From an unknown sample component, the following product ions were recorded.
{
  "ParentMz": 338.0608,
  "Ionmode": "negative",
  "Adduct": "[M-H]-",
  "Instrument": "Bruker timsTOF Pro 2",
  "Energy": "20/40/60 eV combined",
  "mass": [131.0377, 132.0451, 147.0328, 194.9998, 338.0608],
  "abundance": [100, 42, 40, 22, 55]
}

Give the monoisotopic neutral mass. 339.0678. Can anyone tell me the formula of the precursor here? C17H12N3O3S-. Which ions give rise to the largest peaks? 132.0451 C8H6NO-; 131.0377 C8H5NO-. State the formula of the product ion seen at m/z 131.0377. C8H5NO-. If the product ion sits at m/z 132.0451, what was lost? C9H6N2O2S. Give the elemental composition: C17H13N3O3S. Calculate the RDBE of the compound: 13. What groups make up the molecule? lactam, aniline nitrogen, sulfonamide, benzene ring, pyridine. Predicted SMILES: O=C1Cc2cc(S(=O)(=O)Nc3cccc4cccnc34)ccc2N1.
